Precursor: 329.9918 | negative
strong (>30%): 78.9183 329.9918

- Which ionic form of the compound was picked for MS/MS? [M-H]-
- Proposed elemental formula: C11H14BrN3O2S
- Which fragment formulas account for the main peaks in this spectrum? 78.9183 Br-
- Loss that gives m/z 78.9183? C11H13N3O2S
- Any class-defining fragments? 78.9183 = bromide
- Moieties: amide, tertiary amine, piperazine, furan, aryl bromide
- Which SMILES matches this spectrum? CN1CCN(C(=S)NC(=O)c2ccc(Br)o2)CC1
- Instrument: Orbitrap ID-X
- CE: stepped or merged NCE 20/45/60
